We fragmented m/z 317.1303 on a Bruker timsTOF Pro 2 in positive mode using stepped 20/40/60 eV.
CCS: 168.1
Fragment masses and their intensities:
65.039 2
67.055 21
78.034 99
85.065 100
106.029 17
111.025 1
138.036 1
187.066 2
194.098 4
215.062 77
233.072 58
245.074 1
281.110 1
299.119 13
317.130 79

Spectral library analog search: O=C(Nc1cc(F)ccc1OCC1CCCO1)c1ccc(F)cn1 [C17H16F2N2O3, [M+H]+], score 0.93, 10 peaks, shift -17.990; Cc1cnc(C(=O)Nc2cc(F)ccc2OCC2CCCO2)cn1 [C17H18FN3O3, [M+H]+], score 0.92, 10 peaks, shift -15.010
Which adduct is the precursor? [M+H]+
exact_mass_neutral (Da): 316.1223
Candidate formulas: C10H17FN8OS (+0.1 ppm), C14H18F2N2O4 (-1.4 ppm), C17H17FN2O3 (+2.2 ppm), C10H20N8S2 (-7.0 ppm), C17H20ClF3 (+7.8 ppm); 53 CHNOPSFCl formulas within 10 ppm
Composition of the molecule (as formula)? C17H17FN2O3
Parent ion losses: H2O (water) to 299.119
Predicted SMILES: O=C(Nc1cc(F)ccc1OCC1CCCO1)c1ccccn1
